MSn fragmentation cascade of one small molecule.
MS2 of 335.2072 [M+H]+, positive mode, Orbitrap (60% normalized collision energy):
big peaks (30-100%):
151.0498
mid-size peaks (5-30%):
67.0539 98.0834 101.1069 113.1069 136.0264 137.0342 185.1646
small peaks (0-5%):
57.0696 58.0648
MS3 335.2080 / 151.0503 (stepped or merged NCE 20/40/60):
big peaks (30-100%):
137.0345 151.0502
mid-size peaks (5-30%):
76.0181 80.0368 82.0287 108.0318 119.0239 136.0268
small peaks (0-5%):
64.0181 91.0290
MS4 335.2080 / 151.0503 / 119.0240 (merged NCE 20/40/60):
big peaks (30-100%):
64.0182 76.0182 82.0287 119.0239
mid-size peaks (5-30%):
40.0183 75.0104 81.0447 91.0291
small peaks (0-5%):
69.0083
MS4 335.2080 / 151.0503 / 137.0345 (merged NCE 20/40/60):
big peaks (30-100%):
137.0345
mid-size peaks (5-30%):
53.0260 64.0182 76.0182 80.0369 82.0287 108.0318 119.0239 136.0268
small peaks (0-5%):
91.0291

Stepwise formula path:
C17H27N4O3+, minus C10H20N2O gives C7H7N2O2+, minus CH4O gives C6H3N2O+
C17H27N4O3+, minus C10H20N2O gives C7H7N2O2+, minus CH2 gives C6H5N2O2+
Q: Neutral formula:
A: C17H26N4O3
Q: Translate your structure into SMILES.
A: N1(C2CCOCC2)CCN(C(=O)Nc2ccnc(OC)c2)C(C)C1
